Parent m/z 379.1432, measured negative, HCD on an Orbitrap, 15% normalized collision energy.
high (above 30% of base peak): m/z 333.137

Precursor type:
[M+HCOO]-
Suggest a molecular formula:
C18H23ClN2O2
What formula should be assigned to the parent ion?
C19H24ClN2O4-
Product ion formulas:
333.137 C18H22ClN2O2-
Resolved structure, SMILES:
CCC(CC)C1CC(NC(=O)c2ccc(C#N)c(Cl)c2)CCO1
